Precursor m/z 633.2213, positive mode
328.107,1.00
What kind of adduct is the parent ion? [2M+Na]+
Chemical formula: C18H15N3O2
Product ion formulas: 328.107 C18H15N3NaO2+
Instrument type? Bruker timsTOF Pro 2
Collision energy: 20/40/60 eV combined
CCS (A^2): 245.1
